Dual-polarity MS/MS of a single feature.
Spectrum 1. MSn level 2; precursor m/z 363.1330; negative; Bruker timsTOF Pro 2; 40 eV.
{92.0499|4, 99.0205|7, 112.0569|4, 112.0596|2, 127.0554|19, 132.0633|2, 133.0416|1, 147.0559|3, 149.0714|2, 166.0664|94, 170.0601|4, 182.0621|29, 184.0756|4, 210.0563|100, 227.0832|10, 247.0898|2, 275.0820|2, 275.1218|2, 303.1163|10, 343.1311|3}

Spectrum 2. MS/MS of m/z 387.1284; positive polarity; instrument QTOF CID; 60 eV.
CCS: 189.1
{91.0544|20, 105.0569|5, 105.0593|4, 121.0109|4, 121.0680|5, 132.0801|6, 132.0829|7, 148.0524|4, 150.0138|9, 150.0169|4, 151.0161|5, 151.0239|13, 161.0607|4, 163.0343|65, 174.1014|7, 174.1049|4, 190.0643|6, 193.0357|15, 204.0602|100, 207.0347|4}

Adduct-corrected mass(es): 364.1403 from 363.1330 as [M-H]-; 364.1392 from 387.1284 as [M+Na]+.
{"formula": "C19H19F3N2O2", "fragments": "from the [M+Na]+ precursor, 204.0602 C7H10F3NNaO+; 151.0239 C5H4F3NO+; 150.0169 C5H3F3NO+; 105.0569 C7H7N+", "smiles": "O=C(NCC(=O)N1CCCC(C(F)(F)F)C1)c1ccc2ccccc2c1"}
